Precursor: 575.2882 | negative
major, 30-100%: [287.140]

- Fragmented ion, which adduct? [2M-H]-
- So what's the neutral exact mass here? 288.1474
- Elemental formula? C16H20N2O3
- Formula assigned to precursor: C32H39N4O6-
- Annotate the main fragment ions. 287.140 C16H19N2O3-
- Instrument: Bruker timsTOF Pro 2
- Collision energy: 20 eV
- CCS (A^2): 255.8
